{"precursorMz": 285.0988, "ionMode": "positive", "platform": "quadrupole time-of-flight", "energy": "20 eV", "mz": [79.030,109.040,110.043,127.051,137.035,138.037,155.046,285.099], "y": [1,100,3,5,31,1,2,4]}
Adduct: [M+H]+
Formula: C14H12N4O3
Groups: methoxy; benzene ring
Smiles: COc1cncc(-c2nc(-c3ccccc3OC)no2)n1
Name: 2-methoxy-6-[3-(2-methoxyphenyl)-1,2,4-oxadiazol-5-yl]pyrazine
